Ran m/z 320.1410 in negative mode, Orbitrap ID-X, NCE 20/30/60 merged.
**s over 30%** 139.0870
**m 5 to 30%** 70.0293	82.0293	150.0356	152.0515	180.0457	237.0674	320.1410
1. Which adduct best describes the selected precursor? [M-H]-
2. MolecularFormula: C16H20FN3O3
3. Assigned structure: COc1cc(F)cc(CNC(=O)N2CCN(C3CC3)C(=O)C2)c1
